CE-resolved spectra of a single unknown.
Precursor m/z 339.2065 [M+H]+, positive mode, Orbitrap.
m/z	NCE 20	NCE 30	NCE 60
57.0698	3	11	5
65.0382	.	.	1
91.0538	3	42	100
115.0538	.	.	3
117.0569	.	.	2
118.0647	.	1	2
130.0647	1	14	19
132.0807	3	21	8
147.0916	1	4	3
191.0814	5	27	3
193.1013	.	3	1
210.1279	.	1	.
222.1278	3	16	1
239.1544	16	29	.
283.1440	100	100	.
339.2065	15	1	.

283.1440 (C17H19N2O2+) dominates at low energy and 91.0538 (C7H7+) at high energy.
Fragments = 283.1440 C17H19N2O2+; 239.1544 C16H19N2+; 222.1278 C16H16N+; 191.0814 C10H11N2O2+; 132.0807 C9H10N+; 130.0647 C9H8N+; 91.0538 C7H7+; 57.0698 C4H9+
Formula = C21H26N2O2
Smiles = CC(C)(C)OC(=O)NCc1cccc2c1CN(Cc1ccccc1)C2
